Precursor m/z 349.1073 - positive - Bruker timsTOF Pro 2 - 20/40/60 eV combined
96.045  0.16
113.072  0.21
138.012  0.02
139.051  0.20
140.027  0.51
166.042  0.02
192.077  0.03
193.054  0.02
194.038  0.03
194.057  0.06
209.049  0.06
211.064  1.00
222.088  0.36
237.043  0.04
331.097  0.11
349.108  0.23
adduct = [M+H]+
formula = C16H17ClN4O3
fragments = 211.064 C10H12ClN2O+; 140.027 C7H7ClN+; 113.072 C5H9N2O+
smiles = Cc1cc(CNC(=O)NC2CCN(c3cccc(Cl)c3)C2=O)no1
